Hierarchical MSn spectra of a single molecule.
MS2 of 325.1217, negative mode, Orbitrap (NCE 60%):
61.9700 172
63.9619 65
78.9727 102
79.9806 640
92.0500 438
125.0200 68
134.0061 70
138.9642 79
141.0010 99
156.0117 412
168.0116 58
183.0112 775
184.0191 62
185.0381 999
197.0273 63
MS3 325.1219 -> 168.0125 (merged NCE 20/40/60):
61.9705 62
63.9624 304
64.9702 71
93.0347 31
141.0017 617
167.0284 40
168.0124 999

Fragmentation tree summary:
C15H21N2O4S- -(C8H15NO2)-> C7H6NO2S-
1. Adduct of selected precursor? [M-H]-
2. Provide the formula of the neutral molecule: C15H22N2O4S
3. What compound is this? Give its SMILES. NS(=O)(=O)c1ccccc1CNC(=O)C(O)C1CCCCC1
